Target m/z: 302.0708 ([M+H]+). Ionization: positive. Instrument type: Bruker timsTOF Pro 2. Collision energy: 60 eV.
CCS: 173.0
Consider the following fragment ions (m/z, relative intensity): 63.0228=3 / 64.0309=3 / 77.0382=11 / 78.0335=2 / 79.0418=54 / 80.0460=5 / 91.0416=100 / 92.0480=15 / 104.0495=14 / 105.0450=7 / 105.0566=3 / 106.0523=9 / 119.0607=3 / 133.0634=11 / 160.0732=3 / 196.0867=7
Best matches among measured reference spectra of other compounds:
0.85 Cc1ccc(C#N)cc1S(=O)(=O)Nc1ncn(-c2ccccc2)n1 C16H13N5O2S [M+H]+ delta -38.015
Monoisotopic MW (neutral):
301.0633
Provide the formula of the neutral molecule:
C13H11N5O2S
Any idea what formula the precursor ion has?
C13H12N5O2S+
Fragmentation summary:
79.0418 C5H5N+, 77.0382 C6H5+
Signature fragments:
77.0382 = phenyl
Contained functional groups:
sulfonamide; benzene ring; pyridine
2D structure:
O=S(=O)(Nc1ncn(-c2ccccc2)n1)c1cccnc1
